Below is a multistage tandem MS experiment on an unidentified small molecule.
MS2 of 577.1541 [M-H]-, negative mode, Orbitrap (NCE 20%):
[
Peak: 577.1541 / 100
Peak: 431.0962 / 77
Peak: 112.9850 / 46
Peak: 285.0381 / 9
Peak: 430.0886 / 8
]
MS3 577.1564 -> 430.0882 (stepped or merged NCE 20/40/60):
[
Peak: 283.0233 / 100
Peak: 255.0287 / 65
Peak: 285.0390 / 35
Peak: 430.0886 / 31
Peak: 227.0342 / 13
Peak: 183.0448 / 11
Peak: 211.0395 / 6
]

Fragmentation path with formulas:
C27H29O14- -(C6H11O4)-> C21H18O10-
- Neutral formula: C27H30O14
- Pathway/superclass/class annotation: Shikimates and Phenylpropanoids > Flavonoids
- Molecular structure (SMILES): CC1OC(Oc2cc(O)c3c(=O)c(OC4OC(C)C(O)C(O)C4O)c(-c4ccc(O)cc4)oc3c2)C(O)C(O)C1O
- Identified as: Kaempferitrin
- Source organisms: Arabidopsis thaliana, Chenopodiastrum murale, Justicia spicigera, among others
